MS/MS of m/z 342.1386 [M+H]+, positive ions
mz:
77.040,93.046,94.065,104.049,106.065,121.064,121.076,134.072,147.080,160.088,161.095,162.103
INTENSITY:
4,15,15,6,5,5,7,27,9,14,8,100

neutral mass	341.1310
formula	C17H19N5OS
fragments	162.103 C9H12N3+, 160.088 C9H10N3+, 134.072 C7H8N3+, 121.076 C7H9N2+, 93.046 C5H5N2+, 77.040 C6H5+
groups	methoxy; thioether; benzene ring; imidazole
smiles	COc1ccc2nc(SCc3nnc(C4CC4)n3C3CC3)[nH]c2c1
instrument	Bruker timsTOF Pro 2
collision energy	40 eV
ccs	184.9
